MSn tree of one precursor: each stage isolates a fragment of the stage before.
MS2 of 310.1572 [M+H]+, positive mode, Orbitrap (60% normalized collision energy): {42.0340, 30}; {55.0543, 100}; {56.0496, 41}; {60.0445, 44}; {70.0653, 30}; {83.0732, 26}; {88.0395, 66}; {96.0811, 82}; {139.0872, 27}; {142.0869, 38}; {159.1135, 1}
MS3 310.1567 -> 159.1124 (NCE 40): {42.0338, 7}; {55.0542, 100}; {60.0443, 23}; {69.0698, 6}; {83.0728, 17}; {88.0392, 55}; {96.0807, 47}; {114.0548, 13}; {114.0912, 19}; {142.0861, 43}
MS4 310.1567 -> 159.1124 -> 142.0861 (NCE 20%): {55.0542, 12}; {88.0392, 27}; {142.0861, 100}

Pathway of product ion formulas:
C15H21FN3O3+ -(C8H6FNO)-> C7H15N2O2+ -(H3N)-> C7H12NO2+
formula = C15H20FN3O3
smiles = Cc1cc(F)cc(NC(=O)NC2CCN(CC(=O)O)CC2)c1
